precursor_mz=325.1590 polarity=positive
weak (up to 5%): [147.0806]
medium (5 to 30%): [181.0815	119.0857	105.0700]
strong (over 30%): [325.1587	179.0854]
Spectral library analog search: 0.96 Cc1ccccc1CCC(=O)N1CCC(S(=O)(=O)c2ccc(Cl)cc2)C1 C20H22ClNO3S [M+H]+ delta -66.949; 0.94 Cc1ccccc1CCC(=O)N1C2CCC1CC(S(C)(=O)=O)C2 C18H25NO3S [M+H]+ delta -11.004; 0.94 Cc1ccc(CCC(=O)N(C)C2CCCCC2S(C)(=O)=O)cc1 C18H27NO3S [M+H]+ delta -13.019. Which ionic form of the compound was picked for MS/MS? [M+H]+. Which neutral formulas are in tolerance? C16H24N2O3S (+3.0 ppm), C13H22F2N2O5 (+6.3 ppm), C16H21FN2O4 (+9.8 ppm); 39 CHNOPSFCl formulas within 10 ppm. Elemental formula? C16H24N2O3S. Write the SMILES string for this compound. Cc1ccc(CCC(=O)N2CCCN(S(C)(=O)=O)CC2)cc1. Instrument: Bruker timsTOF Pro 2. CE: 20 eV. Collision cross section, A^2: 171.7.
